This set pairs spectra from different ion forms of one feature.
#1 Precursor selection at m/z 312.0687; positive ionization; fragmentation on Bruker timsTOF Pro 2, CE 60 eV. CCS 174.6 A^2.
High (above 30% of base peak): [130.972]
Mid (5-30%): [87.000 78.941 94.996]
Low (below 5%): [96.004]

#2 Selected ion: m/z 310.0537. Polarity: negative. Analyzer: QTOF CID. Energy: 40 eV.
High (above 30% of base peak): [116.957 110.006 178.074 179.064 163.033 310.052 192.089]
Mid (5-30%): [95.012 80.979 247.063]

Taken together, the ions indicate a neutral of 311.0614 from 312.0687 as [M+H]+, 311.0610 from 310.0537 as [M-H]-.
Question: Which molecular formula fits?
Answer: C12H14ClN5OS
Question: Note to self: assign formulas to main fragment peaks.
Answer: from the [M-H]- precursor, 179.064 C9H11N2S-, 178.074 C7H8N5O-, 163.033 C8H7N2S-, 116.957 C4H2ClS-, 110.006 C5H4NS-
Question: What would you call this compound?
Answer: 1-[(5-chlorothiophen-2-yl)methyl]-4-(1H-1,2,3-triazole-4-carbonyl)piperazine
Question: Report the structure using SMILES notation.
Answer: O=C(c1c[nH]nn1)N1CCN(Cc2ccc(Cl)s2)CC1
